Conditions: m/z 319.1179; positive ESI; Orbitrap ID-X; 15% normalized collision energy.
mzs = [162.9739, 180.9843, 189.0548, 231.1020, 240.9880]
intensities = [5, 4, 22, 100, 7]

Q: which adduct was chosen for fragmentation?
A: [M+H]+
Q: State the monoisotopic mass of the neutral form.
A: 318.1103
Q: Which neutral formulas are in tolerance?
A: C17H18O6 (+0.9 ppm), C15H18ClF3N2 (-1.4 ppm), C10H24ClFN4S2 (-2.7 ppm); 32 CHNOPSFCl formulas within 5 ppm
Q: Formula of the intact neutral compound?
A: C17H18O6
Q: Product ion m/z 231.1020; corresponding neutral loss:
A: C3H4O3
Q: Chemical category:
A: Coumarins and derivatives
Q: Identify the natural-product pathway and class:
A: Shikimates and Phenylpropanoids > Coumarins
Q: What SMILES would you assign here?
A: COc1ccc2ccc(=O)oc2c1C(OC(C)=O)C(=O)C(C)C
Q: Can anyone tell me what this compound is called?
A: Hainanmurpanin
Q: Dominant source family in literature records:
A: Rutaceae
